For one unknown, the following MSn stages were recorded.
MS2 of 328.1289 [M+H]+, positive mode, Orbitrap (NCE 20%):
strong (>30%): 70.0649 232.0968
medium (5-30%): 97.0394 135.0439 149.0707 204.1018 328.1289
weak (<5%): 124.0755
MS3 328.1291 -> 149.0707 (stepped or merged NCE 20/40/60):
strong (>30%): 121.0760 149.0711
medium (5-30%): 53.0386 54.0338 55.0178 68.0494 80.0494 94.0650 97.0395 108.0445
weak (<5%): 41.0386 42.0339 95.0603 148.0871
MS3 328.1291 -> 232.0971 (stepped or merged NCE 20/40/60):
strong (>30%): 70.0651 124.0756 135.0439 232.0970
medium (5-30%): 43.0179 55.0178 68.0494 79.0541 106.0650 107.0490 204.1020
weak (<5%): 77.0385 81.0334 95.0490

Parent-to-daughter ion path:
C17H18N3O4+ -(C9H9NO3)-> C8H9N2O+
C17H18N3O4+ -(C4H4N2O)-> C13H14NO3+
Q: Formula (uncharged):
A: C17H17N3O4
Q: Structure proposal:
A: O=C(C1COc2ccccc2O1)N1CCC(Oc2cccnn2)C1
